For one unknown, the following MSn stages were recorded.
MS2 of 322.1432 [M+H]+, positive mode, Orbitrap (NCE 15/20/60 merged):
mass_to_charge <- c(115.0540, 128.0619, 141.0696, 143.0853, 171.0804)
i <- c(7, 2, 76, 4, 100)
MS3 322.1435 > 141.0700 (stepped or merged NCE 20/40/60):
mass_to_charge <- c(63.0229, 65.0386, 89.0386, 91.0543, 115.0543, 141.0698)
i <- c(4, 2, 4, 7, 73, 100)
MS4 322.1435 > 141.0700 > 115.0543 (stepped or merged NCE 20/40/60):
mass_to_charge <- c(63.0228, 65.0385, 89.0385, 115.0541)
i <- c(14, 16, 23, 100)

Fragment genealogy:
C20H20NO3+ -(C9H11NO3)-> C11H9+ -(C2H2)-> C9H7+
FORMULA: C20H19NO3
SMILES: COc1ccc2ccccc2c1CNCc1ccc2c(c1)OCO2
